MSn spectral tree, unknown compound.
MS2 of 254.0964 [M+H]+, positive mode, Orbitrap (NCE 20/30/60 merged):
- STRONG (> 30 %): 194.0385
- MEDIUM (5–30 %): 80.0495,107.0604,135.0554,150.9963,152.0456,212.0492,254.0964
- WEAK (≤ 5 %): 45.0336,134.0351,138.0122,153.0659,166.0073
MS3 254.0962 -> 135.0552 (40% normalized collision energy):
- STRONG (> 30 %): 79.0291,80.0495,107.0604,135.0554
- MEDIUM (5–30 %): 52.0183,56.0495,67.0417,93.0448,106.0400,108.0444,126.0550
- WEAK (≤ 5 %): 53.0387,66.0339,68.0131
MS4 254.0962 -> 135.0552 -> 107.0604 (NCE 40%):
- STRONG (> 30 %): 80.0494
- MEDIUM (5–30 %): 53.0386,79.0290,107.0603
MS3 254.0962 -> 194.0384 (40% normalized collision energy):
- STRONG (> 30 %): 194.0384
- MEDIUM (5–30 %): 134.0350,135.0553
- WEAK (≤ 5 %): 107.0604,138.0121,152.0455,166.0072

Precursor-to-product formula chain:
C11H16N3O2S+ -(C3H8O)-> C8H8N3OS+
Question: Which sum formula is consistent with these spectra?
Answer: C11H15N3O2S
Question: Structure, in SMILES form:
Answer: CC(C)OCCn1c(=S)[nH]c(=O)c2[nH]ccc21
Question: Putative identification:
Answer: Verdiperstat
